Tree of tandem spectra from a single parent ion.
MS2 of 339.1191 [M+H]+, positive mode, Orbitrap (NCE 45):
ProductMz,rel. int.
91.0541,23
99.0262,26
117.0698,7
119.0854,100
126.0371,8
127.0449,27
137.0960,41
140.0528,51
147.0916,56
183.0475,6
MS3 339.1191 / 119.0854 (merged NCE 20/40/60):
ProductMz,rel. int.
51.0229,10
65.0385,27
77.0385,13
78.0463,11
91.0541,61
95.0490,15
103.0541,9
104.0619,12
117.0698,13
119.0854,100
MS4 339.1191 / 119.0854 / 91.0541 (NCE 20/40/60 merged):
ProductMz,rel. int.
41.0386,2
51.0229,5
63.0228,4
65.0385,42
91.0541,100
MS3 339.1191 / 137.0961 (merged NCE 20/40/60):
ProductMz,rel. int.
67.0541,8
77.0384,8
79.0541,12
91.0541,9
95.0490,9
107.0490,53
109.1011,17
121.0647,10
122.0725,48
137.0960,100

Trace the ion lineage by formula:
C16H23N2O2S2+, minus C7H12N2O2S2 gives C9H11+, minus C2H4 gives C7H7+
Formula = C16H22N2O2S2
Smiles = Cc1nc(C)c(CCNS(=O)(=O)c2cc(C)c(C)cc2C)s1
